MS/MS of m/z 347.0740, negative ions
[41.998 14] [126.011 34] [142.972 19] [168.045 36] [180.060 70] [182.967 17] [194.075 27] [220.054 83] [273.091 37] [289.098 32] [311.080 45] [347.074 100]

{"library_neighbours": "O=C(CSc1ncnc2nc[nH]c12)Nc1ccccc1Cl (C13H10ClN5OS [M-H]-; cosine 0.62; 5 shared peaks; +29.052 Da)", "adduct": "[M-H]-", "candidate_formulas": "C16H17ClN4OS (+0.3 ppm), C8H19Cl2FN8S (-0.5 ppm), C19H18F2S2 (-1.5 ppm), C13H12N6O6 (-1.6 ppm), C11H12ClF3N8 (-3.7 ppm); 58 CHNOPSFCl formulas within 5 ppm", "formula": "C16H17ClN4OS", "name": "N~1~-(4-CHLOROPHENYL)-2-{[6-(1-PYRROLIDINYL)-3-PYRIDAZINYL]SULFANYL}ACETAMIDE", "smiles": "C(=O)(CSc1ccc(N2CCCC2)nn1)Nc1ccc(Cl)cc1", "instrument": "Orbitrap ID-X", "collision_energy": "merged NCE 20/30/60"}
